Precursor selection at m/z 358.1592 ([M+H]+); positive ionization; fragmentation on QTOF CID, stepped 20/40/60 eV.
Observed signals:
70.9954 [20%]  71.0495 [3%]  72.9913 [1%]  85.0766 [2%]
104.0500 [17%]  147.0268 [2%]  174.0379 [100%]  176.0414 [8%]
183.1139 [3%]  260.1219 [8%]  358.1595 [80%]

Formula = C19H23N3O2S
Smiles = O=C(C1CCCO1)N1CCN(Cc2csc(-c3ccccc3)n2)CC1
